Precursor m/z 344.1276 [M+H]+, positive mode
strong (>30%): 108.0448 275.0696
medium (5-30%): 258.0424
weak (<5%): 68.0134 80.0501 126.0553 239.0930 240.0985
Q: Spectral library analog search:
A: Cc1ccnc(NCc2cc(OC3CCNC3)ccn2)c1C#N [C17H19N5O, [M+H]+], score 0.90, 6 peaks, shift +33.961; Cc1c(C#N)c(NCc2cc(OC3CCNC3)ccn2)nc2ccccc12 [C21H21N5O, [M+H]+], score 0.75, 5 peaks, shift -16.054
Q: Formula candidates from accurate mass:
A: C17H18ClN5O (+1.0 ppm), C15H22FN3OS2 (+4.3 ppm), C16H22ClNO5 (+4.9 ppm), C12H20F3N3O3S (+7.5 ppm); 68 CHNOPSFCl formulas within 10 ppm
Q: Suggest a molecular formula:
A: C17H18ClN5O
Q: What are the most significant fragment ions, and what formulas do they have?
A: 275.0696 C13H12ClN4O+, 258.0424 C13H9ClN3O+, 108.0448 C6H6NO+
Q: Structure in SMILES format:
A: N(Cc1cc(OC2CCNC2)ccn1)c1ncc(Cl)c(C)c1C#N
Q: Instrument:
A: Bruker timsTOF Pro 2
Q: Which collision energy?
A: 40 eV
Q: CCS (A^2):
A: 188.8
